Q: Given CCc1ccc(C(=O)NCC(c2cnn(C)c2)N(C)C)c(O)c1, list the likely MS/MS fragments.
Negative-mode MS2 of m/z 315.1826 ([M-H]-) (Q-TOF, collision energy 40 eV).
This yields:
above 30% of base peak: 106.041, 121.065, 146.061, 164.073, 270.124, 315.183
5-30%: 119.049, 120.057, 131.038, 177.080
below 5%: 149.061
